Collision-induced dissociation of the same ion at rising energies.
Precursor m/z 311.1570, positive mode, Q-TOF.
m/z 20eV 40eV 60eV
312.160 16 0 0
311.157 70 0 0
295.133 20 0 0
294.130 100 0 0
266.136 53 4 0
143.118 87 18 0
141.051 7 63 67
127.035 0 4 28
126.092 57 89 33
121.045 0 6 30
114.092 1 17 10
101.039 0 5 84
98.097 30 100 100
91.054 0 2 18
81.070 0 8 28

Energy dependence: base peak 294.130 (C16H18F2NO2+) at low CE -> 98.097 (C6H12N+) at high CE.
adduct	[M+H]+
formula	C16H20F2N2O2
name	1-[3-(2,3-difluorophenyl)propanoyl]-6-methylpiperidine-3-carboxamide
smiles	CC1CCC(C(N)=O)CN1C(=O)CCc1cccc(F)c1F
